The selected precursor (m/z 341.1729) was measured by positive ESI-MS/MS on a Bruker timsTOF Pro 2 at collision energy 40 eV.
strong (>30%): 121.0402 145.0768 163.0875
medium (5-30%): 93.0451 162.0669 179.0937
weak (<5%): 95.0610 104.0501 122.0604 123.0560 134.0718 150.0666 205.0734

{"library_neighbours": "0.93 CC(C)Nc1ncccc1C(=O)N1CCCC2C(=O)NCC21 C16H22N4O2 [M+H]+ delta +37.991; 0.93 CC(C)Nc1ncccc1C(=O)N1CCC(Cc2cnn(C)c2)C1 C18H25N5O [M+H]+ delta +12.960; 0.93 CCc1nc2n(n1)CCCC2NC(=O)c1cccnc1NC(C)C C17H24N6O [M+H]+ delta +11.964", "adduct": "[M+H]+", "formula": "C17H20N6O2", "groups": "amide; pyridine; furan", "smiles": "CC(C)Nc1ncccc1C(=O)NCCc1nnc(-c2ccco2)[nH]1", "name": "N-{2-[5-(furan-2-yl)-4H-1,2,4-triazol-3-yl]ethyl}-2-[(propan-2-yl)amino]pyridine-3-carboxamide"}
